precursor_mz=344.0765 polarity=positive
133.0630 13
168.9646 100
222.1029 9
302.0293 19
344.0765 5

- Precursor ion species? [M+H]+
- Which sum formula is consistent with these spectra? C17H18BrN3
- Which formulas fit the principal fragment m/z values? 302.0293 C14H13BrN3+, 222.1029 C14H12N3+, 168.9646 C7H6Br+, 133.0630 C7H7N3+
- Proposed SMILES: n1(C(C)C)c(NCc2ccc(Br)cc2)nc2ccccc21
- Compound: N-[(4-BROMOPHENYL)METHYL]-1-(PROPAN-2-YL)-1H-1,3-BENZODIAZOL-2-AMINE
- Instrument: Orbitrap ID-X
- CE: NCE 45
